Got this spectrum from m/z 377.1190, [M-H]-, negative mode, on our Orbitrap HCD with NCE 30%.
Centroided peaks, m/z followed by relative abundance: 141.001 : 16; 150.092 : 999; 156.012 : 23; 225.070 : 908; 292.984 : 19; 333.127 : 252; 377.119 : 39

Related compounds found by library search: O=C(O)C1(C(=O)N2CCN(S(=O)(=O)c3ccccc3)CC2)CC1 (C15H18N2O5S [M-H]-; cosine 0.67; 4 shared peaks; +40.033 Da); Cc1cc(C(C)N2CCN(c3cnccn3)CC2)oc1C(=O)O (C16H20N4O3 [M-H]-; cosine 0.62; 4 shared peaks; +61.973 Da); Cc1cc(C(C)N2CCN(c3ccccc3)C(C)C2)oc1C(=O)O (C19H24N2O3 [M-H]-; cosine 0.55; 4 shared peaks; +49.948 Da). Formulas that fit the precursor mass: C17H27ClO5S (-1.3 ppm), C12H21F3N2O8 (+3.4 ppm), C18H22N2O5S (+3.5 ppm); 63 CHNOPSFCl formulas within 5 ppm. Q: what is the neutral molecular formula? C18H22N2O5S. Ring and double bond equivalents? 9. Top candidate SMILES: CC1=C(C(=O)N2CCN(S(=O)(=O)c3ccc(C(=O)O)cc3)CC2)CCC1.
